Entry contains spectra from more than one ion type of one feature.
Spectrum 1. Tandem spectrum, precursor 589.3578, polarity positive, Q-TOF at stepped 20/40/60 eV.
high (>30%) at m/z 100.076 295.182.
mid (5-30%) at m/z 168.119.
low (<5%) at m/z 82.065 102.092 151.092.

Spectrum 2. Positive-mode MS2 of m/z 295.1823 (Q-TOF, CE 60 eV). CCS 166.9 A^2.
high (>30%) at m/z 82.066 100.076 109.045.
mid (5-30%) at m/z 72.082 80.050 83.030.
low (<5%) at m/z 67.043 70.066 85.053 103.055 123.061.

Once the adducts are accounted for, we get 294.1753 from 589.3578 as [2M+H]+; 294.1750 from 295.1823 as [M+H]+.
Proposed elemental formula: C16H23FN2O2
Fragment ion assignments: from the [2M+H]+ precursor, 295.182 C16H24FN2O2+; 151.092 C10H12F+; 100.076 C5H10NO+
Canonical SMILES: C1(C)OCCNC1C(=O)NCC(C)(C)c1ccccc1F
